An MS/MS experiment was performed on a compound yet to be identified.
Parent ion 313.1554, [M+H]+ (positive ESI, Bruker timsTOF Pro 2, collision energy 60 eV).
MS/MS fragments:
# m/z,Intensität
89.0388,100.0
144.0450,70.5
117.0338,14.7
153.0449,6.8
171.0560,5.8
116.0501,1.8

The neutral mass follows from [M+H]+ as 313.1554 - 1.0073 = 312.1481 Da.
Accurate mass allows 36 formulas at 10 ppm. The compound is C18H20N2O3 (+2.3 ppm, 10 rings plus double bonds).
Peak-by-peak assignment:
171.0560 C10H7N2O+, loss of C8H14O2
153.0449 C10H5N2+, loss of C8H16O3
144.0450 C9H6NO+, loss of C9H15NO2
Fragment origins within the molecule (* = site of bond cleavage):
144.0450 *c1cc2ccccc2c(=O)[nH]1
Pretty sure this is O=C(c1cc2ccccc2c(=O)[nH]1)N1CCOC2CCCCC21 - formula checks out as C18H20N2O3.
